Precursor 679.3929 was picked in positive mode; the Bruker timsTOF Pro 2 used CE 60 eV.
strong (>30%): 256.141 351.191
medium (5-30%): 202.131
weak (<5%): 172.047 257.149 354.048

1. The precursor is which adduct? [2M+Na]+
2. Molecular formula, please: C17H24N6O
3. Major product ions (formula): 351.191 C17H24N6NaO+; 256.141 C13H19N3NaO+
4. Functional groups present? amide; pyrrolidine; pyrazole; pyrimidine
5. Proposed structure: Cc1cc(C)n(CC2CCCN2C(=O)CCNc2ncccn2)n1
